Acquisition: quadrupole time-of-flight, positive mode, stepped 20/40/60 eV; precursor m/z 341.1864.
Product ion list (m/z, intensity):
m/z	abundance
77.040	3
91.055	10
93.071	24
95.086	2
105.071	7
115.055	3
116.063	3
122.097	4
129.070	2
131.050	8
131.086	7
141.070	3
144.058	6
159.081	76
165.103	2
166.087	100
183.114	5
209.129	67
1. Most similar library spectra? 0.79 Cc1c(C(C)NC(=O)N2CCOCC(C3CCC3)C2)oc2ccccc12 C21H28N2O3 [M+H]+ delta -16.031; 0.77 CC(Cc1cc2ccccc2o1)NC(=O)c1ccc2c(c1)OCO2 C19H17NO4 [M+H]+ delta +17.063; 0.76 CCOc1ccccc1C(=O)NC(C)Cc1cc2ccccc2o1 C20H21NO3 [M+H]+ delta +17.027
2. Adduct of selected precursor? [M+H]+
3. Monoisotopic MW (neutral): 340.1787
4. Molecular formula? C20H24N2O3
5. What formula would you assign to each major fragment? 209.129 C11H17N2O2+, 166.087 C9H12NO2+, 159.081 C11H11O+
6. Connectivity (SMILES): Cc1c(C(C)NC(=O)N2CC3CC4CC3C2C4O)oc2ccccc12
